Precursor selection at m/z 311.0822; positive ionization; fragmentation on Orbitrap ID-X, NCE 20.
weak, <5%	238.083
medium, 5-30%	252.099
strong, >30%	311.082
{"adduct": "[M+H]+", "neutral_mass": "310.0749", "formula": "C13H10N8S", "groups": "nitrile, pyridine, pyrimidine", "smiles": "Cn1c(Sc2ncc(C#N)c(N)n2)nnc1-c1ccncc1"}
